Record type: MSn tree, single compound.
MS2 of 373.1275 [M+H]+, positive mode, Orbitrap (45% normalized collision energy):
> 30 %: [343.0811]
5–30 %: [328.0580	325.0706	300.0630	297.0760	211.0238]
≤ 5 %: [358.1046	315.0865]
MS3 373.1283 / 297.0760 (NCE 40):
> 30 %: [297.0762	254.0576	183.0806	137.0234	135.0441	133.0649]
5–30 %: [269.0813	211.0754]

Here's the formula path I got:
C20H21O7+, minus C3H8O2 gives C17H13O5+
What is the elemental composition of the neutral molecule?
C20H20O7
Chemical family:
Phenylpropanoids and polyketides > Flavonoids > O-methylated flavonoids
Anyone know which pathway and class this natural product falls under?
Shikimates and Phenylpropanoids; Flavonoids; Flavones
Identify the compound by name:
Tangeretin
Annotated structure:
COc1ccc(-c2cc(=O)c3c(OC)c(OC)c(OC)c(OC)c3o2)cc1
